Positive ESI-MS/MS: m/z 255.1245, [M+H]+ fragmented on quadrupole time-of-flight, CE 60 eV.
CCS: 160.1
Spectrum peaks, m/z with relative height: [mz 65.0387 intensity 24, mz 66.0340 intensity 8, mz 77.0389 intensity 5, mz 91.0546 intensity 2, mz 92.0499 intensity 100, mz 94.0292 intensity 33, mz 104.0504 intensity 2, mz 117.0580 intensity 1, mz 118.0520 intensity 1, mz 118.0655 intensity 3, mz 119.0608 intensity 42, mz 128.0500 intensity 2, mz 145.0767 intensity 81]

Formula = C14H14N4O
Name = N-[1-(1H-1,3-benzodiazol-2-yl)ethyl]-1H-pyrrole-2-carboxamide
Smiles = CC(NC(=O)c1ccc[nH]1)c1nc2ccccc2[nH]1
